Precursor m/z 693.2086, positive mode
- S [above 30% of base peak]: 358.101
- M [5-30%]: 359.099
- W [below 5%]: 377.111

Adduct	[2M+Na]+
Formula	C16H18FN3O2S
Rdbe	9
Instrument	Bruker timsTOF Pro 2
Collision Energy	60 eV
Ccs	262.8
